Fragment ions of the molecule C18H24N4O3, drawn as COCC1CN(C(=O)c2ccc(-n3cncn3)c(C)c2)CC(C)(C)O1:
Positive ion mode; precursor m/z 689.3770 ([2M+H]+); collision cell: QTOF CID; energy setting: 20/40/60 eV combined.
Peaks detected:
ProductMz	height	ion
345.193	100	C18H25N4O3+
186.066	19	C10H8N3O+
313.167	5	C17H21N4O2+
274.117	4	C14H16N3O3+
CCS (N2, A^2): 264.7
